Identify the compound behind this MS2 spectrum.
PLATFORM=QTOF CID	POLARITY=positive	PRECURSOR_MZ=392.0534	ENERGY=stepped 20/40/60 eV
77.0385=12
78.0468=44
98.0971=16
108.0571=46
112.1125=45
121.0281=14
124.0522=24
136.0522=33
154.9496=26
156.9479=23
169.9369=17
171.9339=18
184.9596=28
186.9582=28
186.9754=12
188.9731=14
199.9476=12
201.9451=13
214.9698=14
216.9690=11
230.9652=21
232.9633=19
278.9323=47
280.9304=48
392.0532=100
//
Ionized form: [M+H]+. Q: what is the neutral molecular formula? C15H22BrNO4S. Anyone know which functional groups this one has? methoxy; sulfonamide; benzene ring; piperidine; aryl bromide. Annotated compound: 1-(5-bromo-2,4-dimethoxybenzenesulfonyl)-3,4-dimethylpiperidine. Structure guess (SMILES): COc1cc(OC)c(S(=O)(=O)N2CCC(C)C(C)C2)cc1Br.
